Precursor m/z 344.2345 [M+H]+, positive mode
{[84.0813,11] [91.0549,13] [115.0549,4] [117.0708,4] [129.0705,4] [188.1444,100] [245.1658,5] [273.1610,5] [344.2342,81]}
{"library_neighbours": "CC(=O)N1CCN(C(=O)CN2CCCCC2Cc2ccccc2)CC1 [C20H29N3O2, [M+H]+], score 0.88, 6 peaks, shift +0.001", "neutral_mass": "343.2260", "formula": "C20H29N3O2", "precursor_ion": "C20H30N3O2+", "smiles": "O=C(CN1CCCCC1Cc1ccccc1)NCC(=O)N1CCCC1", "instrument": "Bruker timsTOF Pro 2", "collision_energy": "20/40/60 eV combined", "ccs": "188.2"}
